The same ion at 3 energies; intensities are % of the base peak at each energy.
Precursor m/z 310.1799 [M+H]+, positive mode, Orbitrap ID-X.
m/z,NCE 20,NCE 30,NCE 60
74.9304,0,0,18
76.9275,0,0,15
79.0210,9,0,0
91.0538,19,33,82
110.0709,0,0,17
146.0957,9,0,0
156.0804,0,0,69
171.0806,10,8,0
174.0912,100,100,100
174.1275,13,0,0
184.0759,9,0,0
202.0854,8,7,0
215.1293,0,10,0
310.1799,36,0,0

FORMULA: C20H23NO2
NAME: 6,7-dimethyl-4-(4-propoxyphenyl)-3,4-dihydro-1H-quinolin-2-one
SMILES: CCCOc1ccc(C2CC(=O)Nc3cc(C)c(C)cc32)cc1
